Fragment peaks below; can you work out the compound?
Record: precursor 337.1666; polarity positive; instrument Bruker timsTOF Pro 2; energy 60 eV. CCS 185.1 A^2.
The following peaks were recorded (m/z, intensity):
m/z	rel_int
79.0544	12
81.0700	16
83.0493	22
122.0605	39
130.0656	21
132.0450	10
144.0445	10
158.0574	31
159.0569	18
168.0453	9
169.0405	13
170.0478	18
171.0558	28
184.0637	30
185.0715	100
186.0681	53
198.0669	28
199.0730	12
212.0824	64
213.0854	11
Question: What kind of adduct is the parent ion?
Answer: [M+H]+
Question: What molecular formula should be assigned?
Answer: C19H20N4O2
Question: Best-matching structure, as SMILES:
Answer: CC1CC1C(=O)N1CCN(c2ncnc3c2oc2ccccc23)CC1
